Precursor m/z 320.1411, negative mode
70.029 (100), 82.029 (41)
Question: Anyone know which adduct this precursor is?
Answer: [M-H]-
Question: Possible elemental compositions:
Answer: C14H22F3N3S (-0.9 ppm), C16H20FN3O3 (-1.5 ppm), C11H20F5N3O2 (+2.5 ppm), C9H20FN9OS (-3.7 ppm), C11H23N5O4S (+4.1 ppm); 19 CHNOPSFCl formulas within 5 ppm
Question: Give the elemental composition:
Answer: C16H20FN3O3
Question: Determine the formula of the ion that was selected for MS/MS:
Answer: C16H19FN3O3-
Question: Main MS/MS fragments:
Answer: 82.029 C4H4NO-; 70.029 C3H4NO-
Question: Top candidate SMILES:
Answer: COc1cc(F)cc(CNC(=O)N2CCN(C3CC3)C(=O)C2)c1
Question: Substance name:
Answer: 4-cyclopropyl-N-[(3-fluoro-5-methoxyphenyl)methyl]-3-oxopiperazine-1-carboxamide
Question: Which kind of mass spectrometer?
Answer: Orbitrap ID-X
Question: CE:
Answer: NCE 60%
